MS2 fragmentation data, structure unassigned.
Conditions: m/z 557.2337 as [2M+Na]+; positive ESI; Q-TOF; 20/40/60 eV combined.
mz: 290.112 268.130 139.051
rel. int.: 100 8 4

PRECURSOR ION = C24H34N6NaO8+
FORMULA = C12H17N3O4
RDBE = 6
GROUPS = carboxylic acid; amide; methoxy; piperidine; pyrazole
SMILES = C1(C(=O)O)CCCN(C(=O)c2cc(OC)n(C)n2)C1
